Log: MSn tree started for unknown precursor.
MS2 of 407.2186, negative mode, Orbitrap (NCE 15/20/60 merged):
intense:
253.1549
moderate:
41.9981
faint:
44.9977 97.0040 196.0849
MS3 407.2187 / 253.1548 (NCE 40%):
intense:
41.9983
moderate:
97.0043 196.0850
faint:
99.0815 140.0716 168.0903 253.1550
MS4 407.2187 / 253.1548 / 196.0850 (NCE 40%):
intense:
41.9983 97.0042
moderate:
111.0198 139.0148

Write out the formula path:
C21H31N2O6-, minus C8H10O3 gives C13H21N2O3-, minus C4H9 gives C9H12N2O3-
adduct: [M+HCOO]-
formula: C20H30N2O4
smiles: CCC(C)C(NC(=O)OCc1ccccc1)C(=O)NC(C=O)CC(C)C
name: Z-Ile-Leu-aldehyde
